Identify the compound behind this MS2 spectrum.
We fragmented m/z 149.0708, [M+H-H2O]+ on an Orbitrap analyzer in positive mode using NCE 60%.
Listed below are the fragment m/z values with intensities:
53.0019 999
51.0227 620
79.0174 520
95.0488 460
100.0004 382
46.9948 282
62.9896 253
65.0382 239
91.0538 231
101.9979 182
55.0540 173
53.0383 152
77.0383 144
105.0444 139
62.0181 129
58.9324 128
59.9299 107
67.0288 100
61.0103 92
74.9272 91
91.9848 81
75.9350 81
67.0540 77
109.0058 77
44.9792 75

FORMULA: C8H10N2O2
SMILES: O=C(O)c1cc2n(n1)CCCC2
NAME: 4,5,6,7-Tetrahydropyrazolo[1,5-a]pyridine-2-carboxylic acid
